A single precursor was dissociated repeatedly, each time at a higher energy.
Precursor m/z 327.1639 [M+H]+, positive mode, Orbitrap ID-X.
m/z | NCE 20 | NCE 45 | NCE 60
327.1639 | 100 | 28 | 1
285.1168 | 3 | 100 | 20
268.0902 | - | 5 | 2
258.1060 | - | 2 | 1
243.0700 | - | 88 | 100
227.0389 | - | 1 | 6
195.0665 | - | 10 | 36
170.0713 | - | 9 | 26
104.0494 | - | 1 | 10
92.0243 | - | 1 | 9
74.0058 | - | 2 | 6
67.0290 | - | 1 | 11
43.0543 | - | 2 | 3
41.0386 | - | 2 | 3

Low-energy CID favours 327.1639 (C18H23N4S+), whereas high-energy CID favours 243.0700 (C12H11N4S+).
formula	C18H22N4S
smiles	CCCN(CCC)c1nc(SC)nc(-c2ccccc2)c1C#N
